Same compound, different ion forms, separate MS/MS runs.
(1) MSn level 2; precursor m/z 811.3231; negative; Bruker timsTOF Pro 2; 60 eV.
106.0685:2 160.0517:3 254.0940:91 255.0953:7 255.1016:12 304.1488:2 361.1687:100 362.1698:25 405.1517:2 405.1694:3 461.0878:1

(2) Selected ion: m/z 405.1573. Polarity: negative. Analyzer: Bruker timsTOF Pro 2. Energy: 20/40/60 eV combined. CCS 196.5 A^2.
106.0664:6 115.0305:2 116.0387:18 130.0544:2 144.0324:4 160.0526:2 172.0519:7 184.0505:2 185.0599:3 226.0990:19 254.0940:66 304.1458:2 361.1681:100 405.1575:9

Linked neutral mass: 406.1652 from 811.3231 as [2M-H]-, 406.1646 from 405.1573 as [M-H]-
1. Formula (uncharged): C22H22N4O4
2. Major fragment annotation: from the [M-H]- precursor, 361.1681 C21H21N4O2-; 254.0940 C14H12N3O2-; 226.0990 C13H12N3O-; 172.0519 C9H6N3O-; 116.0387 C7H4N2-
3. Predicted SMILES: c12ccc(C(=O)N3CCC(C(=O)N(C)c4ccccc4)CC3)cc1c(C(=O)O)n[nH]2
4. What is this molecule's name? 5-{4-[methyl(phenyl)carbamoyl]piperidine-1-carbonyl}-1H-indazole-3-carboxylic acid
